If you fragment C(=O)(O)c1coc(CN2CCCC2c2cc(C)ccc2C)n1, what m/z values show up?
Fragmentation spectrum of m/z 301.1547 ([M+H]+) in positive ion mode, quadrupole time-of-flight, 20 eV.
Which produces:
119.086; 8 <C9H11+> | 159.117; 17 <C12H15+> | 171.117; 7 <C13H15+> | 188.144; 100 <C13H18N+> |
301.156; 12 <C17H21N2O3+>
